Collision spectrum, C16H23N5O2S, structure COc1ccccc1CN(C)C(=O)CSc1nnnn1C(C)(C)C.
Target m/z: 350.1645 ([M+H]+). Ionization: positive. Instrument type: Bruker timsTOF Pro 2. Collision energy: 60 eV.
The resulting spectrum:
91.055 (100%); 93.070 (6%); 121.065 (15%)
